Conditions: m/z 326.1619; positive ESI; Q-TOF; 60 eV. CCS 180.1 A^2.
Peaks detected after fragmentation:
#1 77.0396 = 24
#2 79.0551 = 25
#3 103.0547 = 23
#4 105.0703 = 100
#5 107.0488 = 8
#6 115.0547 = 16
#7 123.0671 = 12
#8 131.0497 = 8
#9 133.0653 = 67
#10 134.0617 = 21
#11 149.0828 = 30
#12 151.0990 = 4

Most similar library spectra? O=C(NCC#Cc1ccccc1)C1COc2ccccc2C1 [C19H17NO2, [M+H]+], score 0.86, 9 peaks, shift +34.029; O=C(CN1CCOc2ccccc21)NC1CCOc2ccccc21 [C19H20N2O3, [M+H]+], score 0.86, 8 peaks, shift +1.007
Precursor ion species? [M+H]+
Formulas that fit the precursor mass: C17H19N5O2 (+2.3 ppm), C11H21F2N5O4 (-4.7 ppm), C12H25FN3O4P (-6.3 ppm), C14H25F2NO3S (+7.1 ppm), C14H29ClNO3P (-8.4 ppm); 31 CHNOPSFCl formulas within 10 ppm
MolecularFormula: C17H19N5O2
Main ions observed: 149.0828 C7H9N4+; 133.0653 C9H9O+; 105.0703 C8H9+
Diagnostic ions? 77.0396 = phenyl
Resolved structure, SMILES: CCc1nn(C)c2n[nH]c(NC(=O)C3CCc4cccc(O)c43)c12
